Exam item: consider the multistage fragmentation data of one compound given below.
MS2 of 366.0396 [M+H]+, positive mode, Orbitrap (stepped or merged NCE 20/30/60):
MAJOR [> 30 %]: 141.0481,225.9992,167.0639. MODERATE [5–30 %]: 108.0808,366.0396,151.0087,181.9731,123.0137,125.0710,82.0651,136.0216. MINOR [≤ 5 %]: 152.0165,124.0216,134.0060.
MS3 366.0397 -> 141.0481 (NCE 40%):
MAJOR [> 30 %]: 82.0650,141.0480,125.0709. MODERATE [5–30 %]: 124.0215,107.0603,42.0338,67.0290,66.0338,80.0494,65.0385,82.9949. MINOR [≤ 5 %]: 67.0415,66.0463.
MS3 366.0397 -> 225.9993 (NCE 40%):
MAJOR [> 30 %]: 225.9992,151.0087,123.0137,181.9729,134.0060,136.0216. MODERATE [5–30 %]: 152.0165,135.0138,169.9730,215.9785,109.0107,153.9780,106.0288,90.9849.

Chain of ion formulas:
C15H16N3O2S3+ -(C9H7NO2S2)-> C6H9N2S+
C15H16N3O2S3+ -(C6H8N2S)-> C9H8NO2S2+
What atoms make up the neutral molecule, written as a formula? C15H15N3O2S3
Give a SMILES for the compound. Cc1cc(C)nc(SCCS(=O)(=O)c2nc3ccccc3s2)n1
